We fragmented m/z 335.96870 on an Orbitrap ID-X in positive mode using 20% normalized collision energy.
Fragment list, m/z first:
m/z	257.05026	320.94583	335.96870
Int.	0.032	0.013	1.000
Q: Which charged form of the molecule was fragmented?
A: [M+H]+
Q: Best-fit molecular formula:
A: C14H10BrNO2S
Q: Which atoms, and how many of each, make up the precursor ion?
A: C14H11BrNO2S+
Q: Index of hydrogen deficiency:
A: 10
Q: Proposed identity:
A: 4-(1,3-benzothiazol-2-yl)-2-bromo-6-methoxyphenol
Q: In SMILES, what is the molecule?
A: COc1cc(-c2nc3ccccc3s2)cc(Br)c1O
